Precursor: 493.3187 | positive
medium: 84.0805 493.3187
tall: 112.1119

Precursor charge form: [M+H]+. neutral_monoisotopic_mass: 492.3100. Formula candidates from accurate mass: C18H43ClF2N8O3 (-0.1 ppm), C17H43F2N8O4P (+0.3 ppm), C24H43F3N4OS (+0.9 ppm), C29H40N4O3 (+2.8 ppm); 48 CHNOPSFCl formulas within 5 ppm. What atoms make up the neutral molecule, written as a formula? C29H40N4O3. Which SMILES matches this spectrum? C1CN(C)CCC1CNc1cc(-c2ccc(C)o2)nc2cc(OCCCN3CCCC3)c(OC)cc12. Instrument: Orbitrap ID-X. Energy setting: merged NCE 20/30/60.
